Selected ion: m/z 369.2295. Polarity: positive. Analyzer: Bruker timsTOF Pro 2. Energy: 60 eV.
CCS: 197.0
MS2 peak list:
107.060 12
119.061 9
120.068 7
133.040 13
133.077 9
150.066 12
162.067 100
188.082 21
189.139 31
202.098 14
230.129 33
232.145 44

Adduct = [M+H]+
Neutral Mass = 368.2212
Fragments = 232.145 C13H18N3O+; 230.129 C13H16N3O+; 162.067 C8H8N3O+
Formula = C21H28N4O2
Rdbe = 10
Smiles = CC1CCN(c2ccc(CNC(=O)NC(CO)c3ccccc3)cn2)CC1
Name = 1-(2-hydroxy-1-phenylethyl)-3-{[6-(4-methylpiperidin-1-yl)pyridin-3-yl]methyl}urea
